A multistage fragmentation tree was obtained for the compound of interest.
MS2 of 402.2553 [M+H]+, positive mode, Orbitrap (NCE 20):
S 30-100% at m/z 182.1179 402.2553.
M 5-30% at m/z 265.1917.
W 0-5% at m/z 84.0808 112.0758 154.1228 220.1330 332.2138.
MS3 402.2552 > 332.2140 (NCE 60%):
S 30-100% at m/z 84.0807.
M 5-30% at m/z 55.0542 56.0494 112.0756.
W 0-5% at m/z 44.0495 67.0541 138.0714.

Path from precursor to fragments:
C23H33FN3O2+ -(C4H6O)-> C19H27FN3O+
Question: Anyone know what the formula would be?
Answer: C23H32FN3O2
Question: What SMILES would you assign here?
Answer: CCCC(=O)N1CCCC(C(=O)N2CCC(N3CCc4cc(F)ccc43)CC2)C1
